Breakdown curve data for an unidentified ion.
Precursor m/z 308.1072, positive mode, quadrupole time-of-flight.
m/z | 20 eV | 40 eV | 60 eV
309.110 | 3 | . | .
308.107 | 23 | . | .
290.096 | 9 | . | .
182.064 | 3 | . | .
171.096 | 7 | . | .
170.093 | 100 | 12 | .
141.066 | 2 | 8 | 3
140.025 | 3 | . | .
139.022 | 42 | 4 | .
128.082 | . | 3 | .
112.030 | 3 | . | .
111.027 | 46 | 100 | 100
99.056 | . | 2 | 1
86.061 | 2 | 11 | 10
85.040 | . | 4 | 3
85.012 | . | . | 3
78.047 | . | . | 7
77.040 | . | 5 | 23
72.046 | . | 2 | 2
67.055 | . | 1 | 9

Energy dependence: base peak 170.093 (C7H12N3O2+) at low CE -> 111.027 (C6H7S+) at high CE.
Ionized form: [M+H]+. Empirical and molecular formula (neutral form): C14H17N3O3S. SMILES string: Cc1nnc(C2CN(C(=O)C(C)c3cccs3)CCO2)o1.
